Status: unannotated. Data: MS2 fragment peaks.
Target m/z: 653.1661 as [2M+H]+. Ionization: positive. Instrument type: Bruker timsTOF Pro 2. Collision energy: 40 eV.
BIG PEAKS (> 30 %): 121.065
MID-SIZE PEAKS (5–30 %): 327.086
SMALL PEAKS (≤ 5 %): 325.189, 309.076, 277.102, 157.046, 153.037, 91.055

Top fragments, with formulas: 121.065 C8H9O+. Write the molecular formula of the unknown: C16H16F2O3S. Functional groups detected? methoxy; benzene ring. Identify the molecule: 1-({[3-(difluoromethoxy)phenyl]methanesulfinyl}methyl)-3-methoxybenzene. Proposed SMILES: COc1cccc(CS(=O)Cc2cccc(OC(F)F)c2)c1.
